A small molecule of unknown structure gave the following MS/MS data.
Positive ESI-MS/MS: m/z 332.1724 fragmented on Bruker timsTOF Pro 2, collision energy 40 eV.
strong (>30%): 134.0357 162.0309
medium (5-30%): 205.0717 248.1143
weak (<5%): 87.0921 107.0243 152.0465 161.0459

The [M+H]+ assignment implies a neutral mass of 332.1724 - 1.0073 = 331.1651 Da.
35 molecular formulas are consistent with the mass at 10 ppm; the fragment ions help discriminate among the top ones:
C9H27ClN7O2P -0.3 ppm, 89%
C13H22FN5O4 -1.4 ppm, 85%
C16H21N5O3 +2.1 ppm, 100%
C14H26N3O4P -2.9 ppm, 100%
Candidate C16H21N5O3 preferred (+2.1 ppm, RDBE 9); candidates such as C14H26N3O4P achieve the same coverage only with more heteroatom kinds.
Proposed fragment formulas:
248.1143 C11H14N5O2+, loss of C5H8O
205.0717 C9H9N4O2+, loss of C7H13NO
162.0309 C7H4N3O2+, loss of C9H18N2O
134.0357 C6H4N3O+, loss of C10H18N2O2
87.0921 C4H11N2+, loss of C12H11N3O3
Candidate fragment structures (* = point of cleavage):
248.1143 *N1CCN(C(=O)c2ccc3[nH]c(=O)[nH]c3n2)CC1
162.0309 *C(=O)c1ccc2[nH]c(=O)[nH]c2n1
134.0357 *c1ccc2[nH]c(=O)[nH]c2n1
87.0921 *N1CCN(*)CC1
Our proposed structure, CC(C)(C)C(=O)N1CCN(C(=O)c2ccc3[nH]c(=O)[nH]c3n2)CC1, matches the formula C16H21N5O3.
